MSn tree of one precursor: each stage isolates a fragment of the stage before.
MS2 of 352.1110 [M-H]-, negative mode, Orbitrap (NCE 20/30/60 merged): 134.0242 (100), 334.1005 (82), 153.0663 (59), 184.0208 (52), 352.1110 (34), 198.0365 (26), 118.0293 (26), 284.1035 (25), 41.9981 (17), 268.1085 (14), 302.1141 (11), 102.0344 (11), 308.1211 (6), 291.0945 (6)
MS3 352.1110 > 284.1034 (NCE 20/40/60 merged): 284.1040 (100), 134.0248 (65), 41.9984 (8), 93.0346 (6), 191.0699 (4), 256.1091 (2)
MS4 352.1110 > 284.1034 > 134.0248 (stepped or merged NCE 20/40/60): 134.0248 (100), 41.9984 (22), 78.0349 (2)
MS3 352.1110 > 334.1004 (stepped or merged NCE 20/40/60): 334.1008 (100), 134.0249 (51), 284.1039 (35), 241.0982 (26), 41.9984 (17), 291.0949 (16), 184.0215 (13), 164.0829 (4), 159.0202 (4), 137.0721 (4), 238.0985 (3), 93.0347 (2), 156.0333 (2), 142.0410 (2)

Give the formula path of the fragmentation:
C16H16F2N3O4- -(CH2F2O)-> C15H14N3O3- -(C8H10N2O)-> C7H4NO2-
C16H16F2N3O4- -(H2O)-> C16H14F2N3O3-
formula	C16H17F2N3O4
smiles	NC(=O)C1(NC(=O)CN2C(=O)C(F)(F)Oc3ccccc32)CCCC1
